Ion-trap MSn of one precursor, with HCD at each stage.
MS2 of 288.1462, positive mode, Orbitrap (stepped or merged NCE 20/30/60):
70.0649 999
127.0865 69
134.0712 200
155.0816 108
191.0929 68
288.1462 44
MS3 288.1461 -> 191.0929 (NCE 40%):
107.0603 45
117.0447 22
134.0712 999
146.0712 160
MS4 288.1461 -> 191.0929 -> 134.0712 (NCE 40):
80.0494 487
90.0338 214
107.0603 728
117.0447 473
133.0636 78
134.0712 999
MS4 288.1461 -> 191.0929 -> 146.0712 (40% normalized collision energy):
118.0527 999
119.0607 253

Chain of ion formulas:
C14H18N5O2+ -(C5H7NO)-> C9H11N4O+ -(C2H3NO)-> C7H8N3+
C14H18N5O2+ -(C5H7NO)-> C9H11N4O+ -(CH3NO)-> C8H8N3+
What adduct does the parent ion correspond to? [M+H]+. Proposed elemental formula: C14H17N5O2. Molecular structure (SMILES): O=C(CNC(=O)C1CCCN1)Nc1ccc2cn[nH]c2c1.
